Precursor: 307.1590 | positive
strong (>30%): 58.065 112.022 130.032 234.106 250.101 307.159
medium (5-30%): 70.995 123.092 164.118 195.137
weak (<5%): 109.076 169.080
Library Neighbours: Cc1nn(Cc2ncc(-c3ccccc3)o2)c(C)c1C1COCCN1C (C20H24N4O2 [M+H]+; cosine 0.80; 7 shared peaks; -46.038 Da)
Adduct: [M+H]+
Candidate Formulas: C9H21F3N4O4 (+0.8 ppm), C15H22N4OS (+1.0 ppm), C12H23FN4O2S (-2.8 ppm), C10H17F3N8 (-3.6 ppm), C12H20F6N2 (-4.4 ppm); 12 CHNOPSFCl formulas within 5 ppm
Formula: C15H22N4OS
Smiles: Cc1nc(Cn2nc(C)c(C3COCCN3C)c2C)cs1
Instrument: Orbitrap ID-X
Collision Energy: NCE 30%
